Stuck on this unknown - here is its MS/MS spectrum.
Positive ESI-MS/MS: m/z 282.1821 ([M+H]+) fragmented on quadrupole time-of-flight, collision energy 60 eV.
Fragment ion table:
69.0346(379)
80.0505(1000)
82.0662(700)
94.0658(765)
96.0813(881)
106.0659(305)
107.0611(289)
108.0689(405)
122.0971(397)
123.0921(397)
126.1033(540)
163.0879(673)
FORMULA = C14H23N3O3
SMILES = COCC(O)CN1CCC(c2noc(C3CC3)n2)CC1
